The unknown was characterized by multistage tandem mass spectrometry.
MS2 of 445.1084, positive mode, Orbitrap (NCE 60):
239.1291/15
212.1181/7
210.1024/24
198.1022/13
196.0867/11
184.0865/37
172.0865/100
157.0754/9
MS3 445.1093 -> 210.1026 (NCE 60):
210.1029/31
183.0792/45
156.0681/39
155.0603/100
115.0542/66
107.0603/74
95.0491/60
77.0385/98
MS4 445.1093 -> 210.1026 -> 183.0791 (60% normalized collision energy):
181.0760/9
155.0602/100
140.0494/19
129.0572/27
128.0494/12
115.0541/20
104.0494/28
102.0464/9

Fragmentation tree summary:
C21H22ClN4O3S+ -(C8H10ClNO3S)-> C13H12N3+ -(C2H3)-> C11H9N3+
PRECURSOR_TYPE: [M+H]+. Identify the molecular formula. C21H21ClN4O3S. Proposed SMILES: COc1ccc(Cl)cc1S(=O)(=O)N1CCN(c2ccc(-c3ccccc3)nn2)CC1.
